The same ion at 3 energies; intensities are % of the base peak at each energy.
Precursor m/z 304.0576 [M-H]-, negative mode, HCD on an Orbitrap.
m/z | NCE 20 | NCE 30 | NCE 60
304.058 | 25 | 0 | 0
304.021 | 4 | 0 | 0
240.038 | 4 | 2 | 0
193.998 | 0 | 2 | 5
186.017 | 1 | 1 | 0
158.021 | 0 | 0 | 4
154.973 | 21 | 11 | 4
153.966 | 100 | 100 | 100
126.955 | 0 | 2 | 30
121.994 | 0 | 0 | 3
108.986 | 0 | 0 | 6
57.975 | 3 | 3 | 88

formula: C14H15N3OS2
smiles: COc1c(C)cnc(CSc2nc3sccc3[nH]2)c1C
